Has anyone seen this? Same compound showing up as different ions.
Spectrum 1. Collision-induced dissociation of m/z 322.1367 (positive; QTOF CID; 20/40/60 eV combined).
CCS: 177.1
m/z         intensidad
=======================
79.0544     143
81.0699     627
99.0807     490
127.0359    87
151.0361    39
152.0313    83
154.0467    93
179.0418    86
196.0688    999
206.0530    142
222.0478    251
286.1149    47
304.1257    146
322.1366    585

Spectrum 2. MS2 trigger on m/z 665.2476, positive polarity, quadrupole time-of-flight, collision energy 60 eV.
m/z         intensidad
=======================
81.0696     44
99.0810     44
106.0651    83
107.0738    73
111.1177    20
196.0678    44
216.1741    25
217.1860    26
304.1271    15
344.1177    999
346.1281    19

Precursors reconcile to 321.1294 from 322.1367 as [M+H]+, 321.1292 from 665.2476 as [2M+Na]+.
{"formula": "C16H17F2N3O2", "fragments": "from the [2M+Na]+ precursor, 344.1177 C16H17F2N3NaO2+, 196.0678 C9H8F2N3+, 106.0651 C7H8N+, 99.0810 C6H11O+, 81.0696 C6H9+", "smiles": "CC1(C)CCC(C(=O)Nc2cc(-c3cccc(F)c3F)n[nH]2)O1"}
